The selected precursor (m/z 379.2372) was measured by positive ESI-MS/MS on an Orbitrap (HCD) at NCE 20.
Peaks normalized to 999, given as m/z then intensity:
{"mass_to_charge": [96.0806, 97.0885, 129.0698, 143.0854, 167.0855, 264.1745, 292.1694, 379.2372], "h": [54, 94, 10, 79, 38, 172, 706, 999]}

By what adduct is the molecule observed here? [M+H]+. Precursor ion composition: C24H31N2O2+. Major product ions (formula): 292.1694 C20H22NO+, 264.1745 C19H22N+, 167.0855 C13H11+, 97.0885 C6H11N+, 96.0806 C6H10N+. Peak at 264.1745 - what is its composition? C19H22N+. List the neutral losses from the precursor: C4H9NO (morpholine) to 292.1694. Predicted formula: C24H30N2O2. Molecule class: Diphenylmethanes. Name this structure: doxapram. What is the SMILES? CCN1CC(CCN2CCOCC2)C(c2ccccc2)(c2ccccc2)C1=O.
